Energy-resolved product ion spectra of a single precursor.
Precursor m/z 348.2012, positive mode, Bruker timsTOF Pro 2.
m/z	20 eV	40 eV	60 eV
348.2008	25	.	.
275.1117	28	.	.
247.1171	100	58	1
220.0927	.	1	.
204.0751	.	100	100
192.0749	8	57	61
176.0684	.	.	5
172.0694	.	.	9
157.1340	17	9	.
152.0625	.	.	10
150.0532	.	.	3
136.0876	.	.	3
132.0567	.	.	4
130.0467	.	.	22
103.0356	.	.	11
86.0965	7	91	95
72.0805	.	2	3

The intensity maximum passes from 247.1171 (C10H14F3N4+) at low energy to 204.0751 (C8H9F3N3+) at high energy.
{"adduct": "[M+H]+", "fragments": "275.1117 C11H14F3N4O+, 247.1171 C10H14F3N4+, 204.0751 C8H9F3N3+, 192.0749 C7H9F3N3+, 157.1340 C8H17N2O+, 103.0356 C5H5F2+, 86.0965 C5H12N+", "formula": "C15H24F3N5O", "smiles": "CCN(CC)C(=O)C(C)NCc1nnc2n1CC(C(F)(F)F)CC2"}
